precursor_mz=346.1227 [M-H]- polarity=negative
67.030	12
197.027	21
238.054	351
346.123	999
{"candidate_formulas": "C15H23FNO5P (+0.5 ppm), C17H21N3O3S (-1.1 ppm), C10H15F6N7 (+1.9 ppm); 35 CHNOPSFCl formulas within 5 ppm", "formula": "C17H21N3O3S", "fragments": "238.054 C11H12NO3S-", "smiles": "CC1Cc2cc(S(=O)(=O)NC3CC(Cn4cccn4)C3)ccc2O1", "instrument": "Orbitrap ID-X", "collision_energy": "NCE 20%"}
